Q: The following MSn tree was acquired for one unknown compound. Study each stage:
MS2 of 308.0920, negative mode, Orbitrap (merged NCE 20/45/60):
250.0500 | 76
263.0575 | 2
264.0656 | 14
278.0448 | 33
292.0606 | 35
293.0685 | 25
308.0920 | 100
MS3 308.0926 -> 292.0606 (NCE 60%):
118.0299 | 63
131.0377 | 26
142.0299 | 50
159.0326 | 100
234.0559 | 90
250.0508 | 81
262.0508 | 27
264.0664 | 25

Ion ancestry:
C18H14NO4- -(CH4)-> C17H10NO4-
1. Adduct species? [M-H]-
2. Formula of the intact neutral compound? C18H15NO4
3. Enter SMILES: COc1cc2[nH]cc(C(=O)c3ccccc3)c(=O)c2cc1OC
